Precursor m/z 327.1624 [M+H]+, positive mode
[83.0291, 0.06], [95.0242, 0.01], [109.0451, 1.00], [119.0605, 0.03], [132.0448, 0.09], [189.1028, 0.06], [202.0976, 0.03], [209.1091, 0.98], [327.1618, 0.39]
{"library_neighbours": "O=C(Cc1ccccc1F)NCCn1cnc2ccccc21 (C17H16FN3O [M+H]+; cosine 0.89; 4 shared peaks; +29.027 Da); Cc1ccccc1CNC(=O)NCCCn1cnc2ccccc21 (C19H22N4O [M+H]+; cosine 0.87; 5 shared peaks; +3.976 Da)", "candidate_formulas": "C17H26O4S (-0.2 ppm), C10H21ClF2N8 (+1.7 ppm), C18H19FN4O (+2.6 ppm), C14H27FO5S (-3.7 ppm), C13H26O9 (-7.8 ppm); 40 CHNOPSFCl formulas within 10 ppm", "formula": "C18H19FN4O", "fragments": "209.1091 C11H14FN2O+, 132.0448 C8H6NO+, 109.0451 C7H6F+", "smiles": "O=C(NCCCn1cnc2ccccc21)NCc1ccc(F)cc1", "instrument": "Bruker timsTOF Pro 2", "collision_energy": "20/40/60 eV combined", "ccs": "175.1"}
